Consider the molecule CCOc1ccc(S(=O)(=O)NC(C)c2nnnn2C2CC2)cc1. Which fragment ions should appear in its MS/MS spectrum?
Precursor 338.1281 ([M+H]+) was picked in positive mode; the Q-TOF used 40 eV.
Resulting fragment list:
BIG PEAKS [over 30%] | 240.028	185.028	121.065	109.029	77.039
MID-SIZE PEAKS [5 to 30%] | 189.047	173.022	149.071	137.060	103.055	93.034	91.054	65.039
SMALL PEAKS [up to 5%] | 283.069	187.023	161.052	111.067	93.070	92.027	70.029
CCS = 179.7
